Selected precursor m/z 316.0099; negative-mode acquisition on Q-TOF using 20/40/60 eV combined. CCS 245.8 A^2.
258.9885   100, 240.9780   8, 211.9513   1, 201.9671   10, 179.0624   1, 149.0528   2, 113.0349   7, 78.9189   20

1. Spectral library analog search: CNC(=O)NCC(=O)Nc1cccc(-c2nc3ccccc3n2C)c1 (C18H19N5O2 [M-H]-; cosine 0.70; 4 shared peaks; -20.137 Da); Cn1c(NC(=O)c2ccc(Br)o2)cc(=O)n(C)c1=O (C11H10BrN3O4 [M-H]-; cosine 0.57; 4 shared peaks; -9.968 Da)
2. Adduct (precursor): [M-H]-
3. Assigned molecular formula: C11H13BrFN3O2
4. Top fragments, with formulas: 258.9885 C9H9BrFN2O-; 201.9671 C7H6BrFN-; 78.9189 Br-
5. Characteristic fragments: 78.9189 = bromide
6. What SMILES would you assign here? CNC(=O)NCC(=O)Nc1cc(Br)c(F)cc1C
7. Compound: N-(5-bromo-4-fluoro-2-methylphenyl)-2-[(methylcarbamoyl)amino]acetamide
